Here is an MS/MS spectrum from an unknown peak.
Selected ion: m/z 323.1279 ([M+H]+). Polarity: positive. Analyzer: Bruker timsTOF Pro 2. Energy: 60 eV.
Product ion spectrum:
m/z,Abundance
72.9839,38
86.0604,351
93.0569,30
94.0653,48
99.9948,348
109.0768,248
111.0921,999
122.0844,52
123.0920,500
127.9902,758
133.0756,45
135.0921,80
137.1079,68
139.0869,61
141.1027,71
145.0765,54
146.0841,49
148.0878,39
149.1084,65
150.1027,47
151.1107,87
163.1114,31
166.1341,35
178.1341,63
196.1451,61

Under [M+H]+, neutral M equals 323.1279 - 1.0073 = 322.1206 Da.
Accurate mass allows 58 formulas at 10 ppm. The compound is C15H19ClN4O2 (+3.0 ppm, 8 rings plus double bonds).
The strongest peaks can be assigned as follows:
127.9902 C5H3ClNO+, loss of C10H17N3O
123.0920 C7H11N2+, loss of C8H9ClN2O2
111.0921 C6H11N2+, loss of C9H9ClN2O2
99.9948 C4H3ClN+, loss of C11H17N3O2
86.0604 C4H8NO+, loss of C11H12ClN3O
Match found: C15H19ClN4O2 / Cc1nn(C)c(C)c1C1OCCC1NC(=O)c1cc(Cl)c[nH]1
Alternative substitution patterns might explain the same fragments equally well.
